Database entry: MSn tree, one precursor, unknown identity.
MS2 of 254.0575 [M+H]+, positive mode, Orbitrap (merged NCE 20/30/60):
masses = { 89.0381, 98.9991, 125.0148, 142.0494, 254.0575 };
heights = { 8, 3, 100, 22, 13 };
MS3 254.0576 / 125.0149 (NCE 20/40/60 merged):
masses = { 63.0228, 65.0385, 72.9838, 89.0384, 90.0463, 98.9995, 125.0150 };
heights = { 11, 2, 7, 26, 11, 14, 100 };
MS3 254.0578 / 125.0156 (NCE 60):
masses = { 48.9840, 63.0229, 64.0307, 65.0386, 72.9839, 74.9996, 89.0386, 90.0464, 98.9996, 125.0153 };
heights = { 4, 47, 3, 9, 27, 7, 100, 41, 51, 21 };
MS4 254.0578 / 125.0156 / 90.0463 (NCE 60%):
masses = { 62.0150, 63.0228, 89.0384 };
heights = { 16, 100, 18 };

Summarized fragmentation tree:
C12H13ClNO3+, minus C5H7NO3 gives C7H6Cl+, minus Cl gives C7H6+
{"formula": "C12H12ClNO3", "smiles": "C1C(=O)N(Cc2ccc(Cl)cc2)CC1C(=O)O"}
